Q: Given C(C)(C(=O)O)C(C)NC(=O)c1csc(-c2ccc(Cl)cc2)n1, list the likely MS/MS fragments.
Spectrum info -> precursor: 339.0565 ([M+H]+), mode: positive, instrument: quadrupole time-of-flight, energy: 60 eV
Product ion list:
**> 30 %** 150.012, 193.983 [C9H5ClNS+], 221.978 [C10H5ClNOS+]
**5–30 %** 111.001 [C4H3N2S+], 158.007 [C9H4NS+], 159.014 [C9H5NS+], 162.012, 166.972
**≤ 5 %** 84.975, 123.001 [C5H3N2S+], 137.004, 138.011, 142.973, 220.994 [C10H6ClN2S+], 239.988
CCS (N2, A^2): 180.1
